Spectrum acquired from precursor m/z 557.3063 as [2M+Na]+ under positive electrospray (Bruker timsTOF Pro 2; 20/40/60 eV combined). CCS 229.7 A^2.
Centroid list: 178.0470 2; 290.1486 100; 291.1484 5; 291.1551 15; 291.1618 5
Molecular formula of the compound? C13H21N3O3
Assign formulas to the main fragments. 290.1486 C13H21N3NaO3+
Does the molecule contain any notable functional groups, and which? amide, methoxy, pyrrolidine, pyrazole
Proposed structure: COCC1CC(OC)CN1C(=O)Cc1ccnn1C
